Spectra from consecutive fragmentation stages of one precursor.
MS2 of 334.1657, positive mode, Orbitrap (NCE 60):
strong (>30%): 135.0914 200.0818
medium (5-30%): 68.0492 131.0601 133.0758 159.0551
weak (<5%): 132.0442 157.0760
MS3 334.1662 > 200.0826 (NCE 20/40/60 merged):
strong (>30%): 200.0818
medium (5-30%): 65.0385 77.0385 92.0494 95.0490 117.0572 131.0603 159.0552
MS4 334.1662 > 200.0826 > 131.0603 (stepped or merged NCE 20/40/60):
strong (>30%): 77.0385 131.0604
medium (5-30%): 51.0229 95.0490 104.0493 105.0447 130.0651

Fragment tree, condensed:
C19H20N5O+ -(C8H10N2)-> C11H10N3O+ -(C3H3NO)-> C8H7N2+
1. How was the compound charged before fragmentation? [M+H]+
2. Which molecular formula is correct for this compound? C19H19N5O
3. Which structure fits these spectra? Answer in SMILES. Cc1cc(C(=O)Nc2cc(C)nn2-c2ccccc2)nc(C2CC2)n1
